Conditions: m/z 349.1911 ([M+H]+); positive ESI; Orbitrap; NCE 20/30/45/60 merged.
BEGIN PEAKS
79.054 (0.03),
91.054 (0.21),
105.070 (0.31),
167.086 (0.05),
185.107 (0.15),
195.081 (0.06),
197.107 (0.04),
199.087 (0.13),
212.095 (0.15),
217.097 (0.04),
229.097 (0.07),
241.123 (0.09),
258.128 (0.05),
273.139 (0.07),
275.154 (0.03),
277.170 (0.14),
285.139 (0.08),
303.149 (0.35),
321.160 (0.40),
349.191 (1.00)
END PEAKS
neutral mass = 348.1838
formula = C22H24N2O2
diagnostic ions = 91.054 = benzyl/tropylium
smiles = CCOC(=O)c1cnc2c(C)cc(C)cc2c1NCCc1ccccc1
